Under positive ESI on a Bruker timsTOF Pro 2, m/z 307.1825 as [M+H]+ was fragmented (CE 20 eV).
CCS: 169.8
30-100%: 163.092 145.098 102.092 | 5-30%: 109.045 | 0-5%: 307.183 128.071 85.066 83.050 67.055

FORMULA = C17H23FN2O2
SMILES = O=C(NCC1CCOC1)NC1(c2ccc(F)cc2)CCCC1
